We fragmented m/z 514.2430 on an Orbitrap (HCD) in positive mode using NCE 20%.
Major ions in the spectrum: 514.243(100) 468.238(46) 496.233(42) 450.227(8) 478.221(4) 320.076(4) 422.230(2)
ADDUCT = [M+H]+
NEUTRAL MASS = 513.2363
PRECURSOR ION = C28H36NO8+
FRAGMENTS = 496.233 C28H34NO7+; 478.221 C28H32NO6+; 468.238 C27H34NO6+; 450.227 C27H32NO5+; 320.076 C15H14NO7+
NEUTRAL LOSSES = H2O (water) to 496.233; H4O2 (two waters) to 478.221; CH2O2 (formic acid (or H2O + CO)) to 468.238
FORMULA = C28H35NO8
RDBE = 12
CLASS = Organic acids and derivatives > Carboxylic acids and derivatives > Amino acids, peptides, and analogues
GROUPS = carboxylic acid, lactam, alcohol, benzene ring, prenyl
SMILES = CC(C)=CCCC1(C)Oc2cc3c(c4c2C2C(O4)C(C)(O)CCC21)CN(C(CCC(=O)O)C(=O)O)C3=O
